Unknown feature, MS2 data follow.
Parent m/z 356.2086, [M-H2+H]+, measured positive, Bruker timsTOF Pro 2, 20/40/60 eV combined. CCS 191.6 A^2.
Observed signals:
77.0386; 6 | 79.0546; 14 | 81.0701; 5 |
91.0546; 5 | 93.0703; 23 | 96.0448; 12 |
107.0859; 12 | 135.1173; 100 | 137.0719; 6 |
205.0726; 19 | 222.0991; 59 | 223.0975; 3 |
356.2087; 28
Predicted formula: C19H27N5O2. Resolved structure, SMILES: N(C(=O)c1nnn(Cc2cc(C)no2)c1C)C1CCC2CCCCC2C1.
